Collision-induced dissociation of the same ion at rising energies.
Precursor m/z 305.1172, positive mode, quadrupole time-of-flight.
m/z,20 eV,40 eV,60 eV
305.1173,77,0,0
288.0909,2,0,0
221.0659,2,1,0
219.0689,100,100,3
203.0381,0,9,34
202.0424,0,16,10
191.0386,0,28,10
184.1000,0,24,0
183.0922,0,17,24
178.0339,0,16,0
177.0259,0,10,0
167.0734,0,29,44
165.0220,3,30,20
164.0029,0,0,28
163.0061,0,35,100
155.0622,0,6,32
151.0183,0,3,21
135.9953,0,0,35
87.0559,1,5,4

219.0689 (C12H12ClN2+) rules the low-energy spectrum, and 163.0061 (C8H4ClN2+) rules the high-energy one.
- Determine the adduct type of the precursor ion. [M+H]+
- Base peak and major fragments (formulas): 219.0689 C12H12ClN2+, 203.0381 C11H8ClN2+, 202.0424 C12H9ClN+, 191.0386 C10H8ClN2+, 184.1000 C12H12N2+, 183.0922 C12H11N2+, 167.0734 C12H9N+, 165.0220 C8H6ClN2+
- Molecular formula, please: C15H17ClN4O
- Compound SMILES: N#Cc1cc(Cl)ccc1N1CCCC(N2CCNC2=O)C1
